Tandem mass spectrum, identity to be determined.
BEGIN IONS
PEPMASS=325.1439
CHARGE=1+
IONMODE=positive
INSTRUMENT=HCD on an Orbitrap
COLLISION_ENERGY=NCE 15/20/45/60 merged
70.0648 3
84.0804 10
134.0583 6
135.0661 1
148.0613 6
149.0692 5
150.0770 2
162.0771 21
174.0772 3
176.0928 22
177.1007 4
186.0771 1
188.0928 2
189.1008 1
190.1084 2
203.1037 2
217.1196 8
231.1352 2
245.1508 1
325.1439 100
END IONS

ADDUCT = [M+H]+
NEUTRAL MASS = 324.1368
PRECURSOR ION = C13H21N6O2S+
FRAGMENTS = 217.1196 C10H13N6+; 177.1007 C8H11N5+; 176.0928 C8H10N5+; 162.0771 C7H8N5+; 149.0692 C6H7N5+; 148.0613 C6H6N5+; 134.0583 C6H6N4+; 84.0804 C5H10N+
DIAGNOSTIC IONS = 84.0804 = tetrahydropyridinium (piperidine type)
FORMULA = C13H20N6O2S
RDBE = 7
GROUPS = sulfonamide; piperidine; imidazole; pyrimidine
SMILES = CN(C1CCN(c2ncnc3ncn(C)c23)CC1)S(C)(=O)=O
